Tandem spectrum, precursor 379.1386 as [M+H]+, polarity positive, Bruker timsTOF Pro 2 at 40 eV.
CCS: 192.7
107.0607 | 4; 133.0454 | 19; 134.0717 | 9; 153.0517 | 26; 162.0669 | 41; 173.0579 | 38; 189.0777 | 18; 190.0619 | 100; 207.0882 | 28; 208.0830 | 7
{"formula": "C18H17F3N4O2", "fragments": "207.0882 C9H11N4O2+; 190.0619 C9H8N3O2+; 173.0579 C9H8F3+; 134.0717 C7H8N3+", "smiles": "Cc1cc(C(=O)NC(C)c2ccc(C(F)(F)F)cc2)c2c(=O)[nH]n(C)c2n1"}
